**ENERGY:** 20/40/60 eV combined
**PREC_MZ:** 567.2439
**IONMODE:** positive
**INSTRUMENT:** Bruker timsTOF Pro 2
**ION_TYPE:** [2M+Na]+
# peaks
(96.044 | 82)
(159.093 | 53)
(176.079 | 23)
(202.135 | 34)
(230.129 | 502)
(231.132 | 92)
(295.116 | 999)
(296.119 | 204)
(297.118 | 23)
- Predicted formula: C14H16N4O2
- Structural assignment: CN1CCC(N(C)c2nc(-c3ccccc3)no2)C1=O
